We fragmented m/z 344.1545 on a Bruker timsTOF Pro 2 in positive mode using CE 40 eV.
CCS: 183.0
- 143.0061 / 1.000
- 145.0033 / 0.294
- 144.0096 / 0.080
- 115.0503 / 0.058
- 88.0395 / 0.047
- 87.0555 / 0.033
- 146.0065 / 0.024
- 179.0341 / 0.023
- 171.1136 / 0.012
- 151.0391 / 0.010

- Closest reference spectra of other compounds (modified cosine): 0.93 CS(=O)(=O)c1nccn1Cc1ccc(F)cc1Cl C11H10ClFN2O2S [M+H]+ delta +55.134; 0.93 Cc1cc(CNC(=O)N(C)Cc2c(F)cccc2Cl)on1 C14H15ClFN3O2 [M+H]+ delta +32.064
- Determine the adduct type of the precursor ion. [M+H]+
- Composition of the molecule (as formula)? C16H23ClFN3O2
- Compound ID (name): N-(butan-2-yl)-2-({[(4-chloro-3-fluorophenyl)methyl](methyl)carbamoyl}amino)propanamide
- Inferred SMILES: CCC(C)NC(=O)C(C)NC(=O)N(C)Cc1ccc(Cl)c(F)c1
